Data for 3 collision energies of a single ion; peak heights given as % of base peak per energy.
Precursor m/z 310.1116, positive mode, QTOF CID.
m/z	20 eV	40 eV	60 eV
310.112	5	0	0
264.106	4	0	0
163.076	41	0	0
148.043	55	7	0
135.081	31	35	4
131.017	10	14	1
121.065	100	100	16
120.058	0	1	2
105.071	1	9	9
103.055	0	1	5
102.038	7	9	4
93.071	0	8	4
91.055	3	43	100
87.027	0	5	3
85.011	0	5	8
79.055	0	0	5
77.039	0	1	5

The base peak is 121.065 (C8H9O+) when the collision energy is low and 91.055 (C7H7+) when it is high.
So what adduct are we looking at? [M+H]+. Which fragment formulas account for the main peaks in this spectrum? 163.076 C10H11O2+; 148.043 C5H10NO2S+; 135.081 C9H11O+; 131.017 C5H7O2S+; 121.065 C8H9O+; 91.055 C7H7+. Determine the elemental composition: C15H19NO4S. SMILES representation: COc1ccccc1CCC(=O)NC1(C(=O)O)CCSC1.
